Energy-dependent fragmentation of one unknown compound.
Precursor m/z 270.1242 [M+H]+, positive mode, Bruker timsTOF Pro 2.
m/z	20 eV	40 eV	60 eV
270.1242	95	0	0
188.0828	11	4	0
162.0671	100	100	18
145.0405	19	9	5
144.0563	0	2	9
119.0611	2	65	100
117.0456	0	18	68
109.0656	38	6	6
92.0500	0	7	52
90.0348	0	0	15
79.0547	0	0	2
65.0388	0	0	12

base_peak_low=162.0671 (C8H8N3O+); base_peak_high=119.0611 (C7H7N2+)
Exercise: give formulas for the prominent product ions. 188.0828 C10H10N3O+, 162.0671 C8H8N3O+, 145.0405 C8H5N2O+, 119.0611 C7H7N2+, 117.0456 C7H5N2+, 109.0656 C7H9O+, 92.0500 C6H6N+, 90.0348 C6H4N+. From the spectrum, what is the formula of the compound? C15H15N3O2. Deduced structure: c1cc(C)oc1C(C)NC(=O)c1ccc2[nH]cnc2c1.
